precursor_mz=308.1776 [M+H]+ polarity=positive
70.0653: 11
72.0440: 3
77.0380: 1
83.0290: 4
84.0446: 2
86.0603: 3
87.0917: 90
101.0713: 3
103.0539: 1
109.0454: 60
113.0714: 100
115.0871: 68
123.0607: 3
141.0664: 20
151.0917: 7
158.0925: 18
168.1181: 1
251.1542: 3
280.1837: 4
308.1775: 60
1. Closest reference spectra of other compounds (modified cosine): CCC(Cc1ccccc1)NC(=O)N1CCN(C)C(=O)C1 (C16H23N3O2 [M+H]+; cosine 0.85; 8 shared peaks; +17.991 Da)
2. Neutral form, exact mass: 307.1696
3. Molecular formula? C16H22FN3O2
4. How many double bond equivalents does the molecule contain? 7
5. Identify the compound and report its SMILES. CC1CN(C(=O)NCC(C)(C)c2cccc(F)c2)CC(=O)N1
6. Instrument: Bruker timsTOF Pro 2
7. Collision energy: 20/40/60 eV combined
8. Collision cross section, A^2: 171.4
